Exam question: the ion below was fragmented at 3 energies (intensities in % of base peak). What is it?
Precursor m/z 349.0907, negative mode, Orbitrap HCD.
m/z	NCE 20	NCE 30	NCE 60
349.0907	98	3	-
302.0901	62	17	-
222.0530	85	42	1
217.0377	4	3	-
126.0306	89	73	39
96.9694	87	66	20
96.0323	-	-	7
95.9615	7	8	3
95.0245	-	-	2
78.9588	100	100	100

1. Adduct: [M-H]-
2. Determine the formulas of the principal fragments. 302.0901 C11H17N3O5P-, 222.0530 C7H13NO5P-, 126.0306 C4H4N3O2-, 96.9694 H2O4P-, 78.9588 O3P-
3. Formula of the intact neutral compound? C11H19N4O7P
4. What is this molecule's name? Dextrorotation nimorazole phosphate ester
5. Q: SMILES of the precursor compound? Cc1ncc([N+](=O)[O-])n1CC(CN1CCOCC1)OP(=O)(O)O
